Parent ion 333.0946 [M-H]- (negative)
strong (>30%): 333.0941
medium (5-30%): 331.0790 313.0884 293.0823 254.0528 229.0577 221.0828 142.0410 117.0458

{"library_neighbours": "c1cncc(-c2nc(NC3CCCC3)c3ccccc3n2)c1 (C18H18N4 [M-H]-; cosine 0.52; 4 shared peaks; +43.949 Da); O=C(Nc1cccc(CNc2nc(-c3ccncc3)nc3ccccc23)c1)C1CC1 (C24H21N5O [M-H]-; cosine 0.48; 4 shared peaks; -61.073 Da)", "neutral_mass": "334.1030", "candidate_formulas": "C13H22N2O4S2 (-0.7 ppm), C15H21Cl2FN2O (+1.1 ppm), C10H20F2N2O6S (+2.6 ppm), C19H12F2N4 (-3.4 ppm); 42 CHNOPSFCl formulas within 5 ppm", "formula": "C19H12F2N4", "fragments": "313.0884 C19H10FN4-, 293.0823 C19H9N4-, 254.0528 C14H6F2N3-, 221.0828 C13H9N4-, 142.0410 C8H4N3-", "neutral_losses": "FH (hydrogen fluoride) to 313.0884", "smiles": "Fc1ccc(Nc2nc(-c3ccncc3)nc3ccccc23)cc1F", "instrument": "Orbitrap ID-X, MSn scans merged into one pseudo-MS2", "collision_energy": "stepped or merged NCE 20/40/60"}
